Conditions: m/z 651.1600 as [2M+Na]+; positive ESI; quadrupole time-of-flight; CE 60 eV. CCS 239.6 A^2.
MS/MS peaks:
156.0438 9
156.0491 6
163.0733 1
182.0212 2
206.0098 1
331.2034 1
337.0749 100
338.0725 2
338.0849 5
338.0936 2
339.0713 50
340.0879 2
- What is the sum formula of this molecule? C14H19ClN2O2S
- Exercise: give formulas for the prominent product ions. 337.0749 C14H19ClN2NaO2S+, 156.0491 C7H10NOS+
- Which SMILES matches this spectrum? O=C(NCCc1ccccc1Cl)NCC1(O)CCSC1
